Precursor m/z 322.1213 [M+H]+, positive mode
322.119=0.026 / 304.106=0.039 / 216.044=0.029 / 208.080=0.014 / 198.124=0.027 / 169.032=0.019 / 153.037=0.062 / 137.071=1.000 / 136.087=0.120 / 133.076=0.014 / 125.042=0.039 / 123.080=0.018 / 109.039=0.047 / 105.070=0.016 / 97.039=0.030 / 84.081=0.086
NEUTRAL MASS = 321.1147
CANDIDATE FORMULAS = C10H20ClN7OS (+0.5 ppm), C10H19F4N3O2S (+1.9 ppm), C15H19N3O3S (-2.1 ppm); 26 CHNOPSFCl formulas within 5 ppm
FORMULA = C15H19N3O3S
FRAGMENTS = 153.037 C8H9OS+; 137.071 C7H9N2O+; 136.087 C7H10N3+
RDBE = 8
SMILES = Cc1ccc(S(=O)(=O)NCCCn2ncccc2=O)c(C)c1
INSTRUMENT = Orbitrap ID-X
COLLISION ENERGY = NCE 30
